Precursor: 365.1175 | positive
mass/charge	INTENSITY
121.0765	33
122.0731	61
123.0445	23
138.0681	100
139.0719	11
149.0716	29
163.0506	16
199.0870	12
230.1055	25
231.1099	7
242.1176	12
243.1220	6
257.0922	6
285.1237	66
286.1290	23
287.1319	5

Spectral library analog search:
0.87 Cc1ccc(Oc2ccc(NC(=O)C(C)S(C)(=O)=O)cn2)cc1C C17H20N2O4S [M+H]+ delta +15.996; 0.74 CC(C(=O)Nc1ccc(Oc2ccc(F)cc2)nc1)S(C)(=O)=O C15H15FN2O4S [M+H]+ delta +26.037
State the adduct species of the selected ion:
[M+H]+
Neutral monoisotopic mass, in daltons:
364.1093
Predicted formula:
C17H20N2O5S
Anyone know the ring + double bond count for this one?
9
In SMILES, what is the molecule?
COc1cc(C)ccc1Oc1ccc(NC(=O)C(C)S(C)(=O)=O)cn1
Which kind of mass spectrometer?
Bruker timsTOF Pro 2
Collision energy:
40 eV
CCS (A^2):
190.1
